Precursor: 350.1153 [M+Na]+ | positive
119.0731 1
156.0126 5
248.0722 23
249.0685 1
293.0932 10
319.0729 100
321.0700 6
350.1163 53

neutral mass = 327.1253
formula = C14H21N3O4S
smiles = CNC(=O)NC(=O)CNc1cccc(CS(=O)(=O)C(C)C)c1
name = 3-methyl-1-[2-({3-[(propane-2-sulfonyl)methyl]phenyl}amino)acetyl]urea
instrument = Bruker timsTOF Pro 2
collision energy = stepped 20/40/60 eV
ccs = 173.5
